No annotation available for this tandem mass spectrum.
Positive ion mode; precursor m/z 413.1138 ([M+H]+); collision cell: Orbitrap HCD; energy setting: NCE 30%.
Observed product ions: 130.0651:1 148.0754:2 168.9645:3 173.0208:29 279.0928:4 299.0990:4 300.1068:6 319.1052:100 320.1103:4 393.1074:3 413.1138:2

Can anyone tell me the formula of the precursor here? C19H20F3N2O3S+. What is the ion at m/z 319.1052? C17H14F3N2O+. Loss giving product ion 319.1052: C2H6O2S. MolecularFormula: C19H19F3N2O3S. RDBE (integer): 10. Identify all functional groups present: amide; aniline nitrogen; sulfonamide; benzene ring; trifluoromethyl. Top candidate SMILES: CCS(=O)(=O)N1CCCc2cc(NC(=O)c3ccccc3C(F)(F)F)ccc21.
